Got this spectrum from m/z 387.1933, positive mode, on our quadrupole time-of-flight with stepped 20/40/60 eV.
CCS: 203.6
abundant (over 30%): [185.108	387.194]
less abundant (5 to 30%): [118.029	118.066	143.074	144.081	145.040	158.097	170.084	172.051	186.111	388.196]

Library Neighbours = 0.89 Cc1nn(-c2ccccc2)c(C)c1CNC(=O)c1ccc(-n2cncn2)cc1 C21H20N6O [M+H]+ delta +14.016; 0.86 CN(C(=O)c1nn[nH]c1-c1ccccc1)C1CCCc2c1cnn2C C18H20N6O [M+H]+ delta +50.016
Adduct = [M+H]+
Formula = C22H22N6O
Smiles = Cc1nn(-c2ccccc2)c(C)c1CN(C)C(=O)c1ccc(-n2cncn2)cc1
